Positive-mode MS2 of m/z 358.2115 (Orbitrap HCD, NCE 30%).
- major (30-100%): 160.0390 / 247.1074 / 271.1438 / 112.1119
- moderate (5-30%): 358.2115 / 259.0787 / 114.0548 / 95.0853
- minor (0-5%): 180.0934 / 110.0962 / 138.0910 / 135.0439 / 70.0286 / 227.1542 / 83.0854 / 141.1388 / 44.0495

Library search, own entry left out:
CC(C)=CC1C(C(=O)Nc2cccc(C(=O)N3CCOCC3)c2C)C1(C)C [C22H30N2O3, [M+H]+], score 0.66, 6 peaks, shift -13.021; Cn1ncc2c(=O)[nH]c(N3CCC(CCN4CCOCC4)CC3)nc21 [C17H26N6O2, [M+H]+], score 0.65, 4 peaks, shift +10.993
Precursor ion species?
[M+H]+
Formula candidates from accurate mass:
C14H28N7O2P (0.0 ppm), C13H32FN5OS2 (+2.8 ppm), C20H27N3O3 (-2.9 ppm); 19 CHNOPSFCl formulas within 5 ppm
What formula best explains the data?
C20H27N3O3
Precursor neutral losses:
C4H9NO (morpholine) to 271.1438
Elucidated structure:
Cc1cc(C(=O)N2CCOCC2)ccc1NC(=O)N1CCC(C2CC2)C1
